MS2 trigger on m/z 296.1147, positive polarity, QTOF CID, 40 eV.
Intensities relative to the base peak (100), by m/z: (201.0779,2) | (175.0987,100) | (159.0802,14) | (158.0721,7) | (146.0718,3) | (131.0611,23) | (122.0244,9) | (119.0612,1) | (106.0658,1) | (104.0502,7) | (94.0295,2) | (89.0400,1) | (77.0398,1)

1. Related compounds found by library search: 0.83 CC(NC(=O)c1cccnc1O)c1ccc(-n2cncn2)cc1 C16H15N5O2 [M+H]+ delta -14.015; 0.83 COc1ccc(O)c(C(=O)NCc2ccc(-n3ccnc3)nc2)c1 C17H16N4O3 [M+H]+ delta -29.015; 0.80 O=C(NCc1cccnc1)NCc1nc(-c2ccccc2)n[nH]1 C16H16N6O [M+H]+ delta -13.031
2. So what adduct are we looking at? [M+H]+
3. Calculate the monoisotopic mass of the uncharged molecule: 295.1069
4. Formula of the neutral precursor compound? C15H13N5O2
5. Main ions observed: 175.0987 C9H11N4+; 158.0721 C9H8N3+; 122.0244 C6H4NO2+
6. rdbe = 12
7. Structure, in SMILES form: O=C(NCc1ccc(-n2cncn2)cc1)c1cccnc1O
